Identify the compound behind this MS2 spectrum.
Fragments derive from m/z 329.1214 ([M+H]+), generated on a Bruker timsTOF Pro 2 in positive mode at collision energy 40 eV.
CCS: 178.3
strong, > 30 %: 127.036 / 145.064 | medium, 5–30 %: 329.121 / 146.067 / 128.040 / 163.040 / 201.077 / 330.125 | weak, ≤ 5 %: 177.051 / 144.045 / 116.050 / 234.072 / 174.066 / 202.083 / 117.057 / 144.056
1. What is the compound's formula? C17H14F2N4O
2. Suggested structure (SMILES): CN(Cc1ccc(F)c(F)c1)C(=O)c1cccc(-n2ccnn2)c1
